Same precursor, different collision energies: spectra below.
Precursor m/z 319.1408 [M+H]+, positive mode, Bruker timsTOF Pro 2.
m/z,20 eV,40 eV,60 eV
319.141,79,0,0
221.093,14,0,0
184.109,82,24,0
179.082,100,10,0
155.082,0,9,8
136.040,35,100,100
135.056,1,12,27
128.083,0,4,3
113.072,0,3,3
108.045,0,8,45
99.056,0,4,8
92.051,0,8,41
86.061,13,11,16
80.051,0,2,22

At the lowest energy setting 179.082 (C9H11N2O2+) is the base peak; at the highest, 136.040 (C7H6NO2+) is.
- Which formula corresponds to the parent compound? C15H18N4O4
- Suggested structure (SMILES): CCc1nnc(C2CN(C(=O)c3cncc(C)c3O)CCO2)o1
